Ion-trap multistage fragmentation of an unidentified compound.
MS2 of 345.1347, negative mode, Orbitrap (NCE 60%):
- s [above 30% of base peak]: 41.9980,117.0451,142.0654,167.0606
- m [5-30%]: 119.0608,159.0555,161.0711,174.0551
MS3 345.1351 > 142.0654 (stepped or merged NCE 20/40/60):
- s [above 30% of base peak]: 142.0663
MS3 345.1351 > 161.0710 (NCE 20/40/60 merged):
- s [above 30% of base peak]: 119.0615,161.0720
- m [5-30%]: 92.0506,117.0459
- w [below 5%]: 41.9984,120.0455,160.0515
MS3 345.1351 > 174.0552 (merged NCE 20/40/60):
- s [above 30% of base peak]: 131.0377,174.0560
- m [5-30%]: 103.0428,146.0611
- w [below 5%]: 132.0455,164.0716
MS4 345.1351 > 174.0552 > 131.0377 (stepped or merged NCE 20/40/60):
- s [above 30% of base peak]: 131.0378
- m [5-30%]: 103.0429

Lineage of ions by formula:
C20H17N4O2- -(C10H9N3O2)-> C10H8N-
C20H17N4O2- -(C11H8N2O)-> C9H9N2O-
Q: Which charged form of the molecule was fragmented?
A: [M-H]-
Q: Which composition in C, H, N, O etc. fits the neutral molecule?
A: C20H18N4O2
Q: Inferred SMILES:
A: c1cc(NC(C)=O)ccc1C=NNC(=O)c1cc2ccccc2nc1C
